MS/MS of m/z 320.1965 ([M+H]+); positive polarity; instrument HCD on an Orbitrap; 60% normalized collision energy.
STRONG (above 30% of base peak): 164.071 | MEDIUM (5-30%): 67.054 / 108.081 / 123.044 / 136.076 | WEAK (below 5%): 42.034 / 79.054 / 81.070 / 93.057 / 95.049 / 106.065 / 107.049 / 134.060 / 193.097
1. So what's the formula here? C17H25N3O3
2. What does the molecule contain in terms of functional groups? amide, pyridine
3. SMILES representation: CCc1cc(C(=O)N(CC(=O)NC)CC2CCC2)cn(C)c1=O
